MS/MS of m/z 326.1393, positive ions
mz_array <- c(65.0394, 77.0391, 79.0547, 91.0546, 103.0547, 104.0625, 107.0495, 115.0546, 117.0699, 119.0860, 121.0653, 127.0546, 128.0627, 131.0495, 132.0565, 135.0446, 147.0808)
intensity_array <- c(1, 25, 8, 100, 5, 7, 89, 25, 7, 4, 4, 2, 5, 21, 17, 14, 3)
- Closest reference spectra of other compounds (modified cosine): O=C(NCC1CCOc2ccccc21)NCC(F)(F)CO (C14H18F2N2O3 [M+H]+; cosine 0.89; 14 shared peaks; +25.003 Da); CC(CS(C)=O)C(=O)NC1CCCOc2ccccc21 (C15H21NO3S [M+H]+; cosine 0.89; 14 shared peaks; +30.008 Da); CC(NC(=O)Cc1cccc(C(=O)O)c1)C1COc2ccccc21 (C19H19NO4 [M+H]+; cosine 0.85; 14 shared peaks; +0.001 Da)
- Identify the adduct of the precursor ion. [M+H]+
- Molecular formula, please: C19H19NO4
- Exercise: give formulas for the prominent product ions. 107.0495 C7H7O+; 91.0546 C7H7+; 77.0391 C6H5+
- Which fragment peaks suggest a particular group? 91.0546 = benzyl/tropylium, 77.0391 = phenyl
- Proposed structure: COc1ccccc1C1(C(=O)NCc2ccc(C(=O)O)cc2)CC1
- Record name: 4-({[1-(2-methoxyphenyl)cyclopropyl]formamido}methyl)benzoic acid
- Instrument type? Bruker timsTOF Pro 2
- Energy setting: 60 eV
- Collision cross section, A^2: 182.8
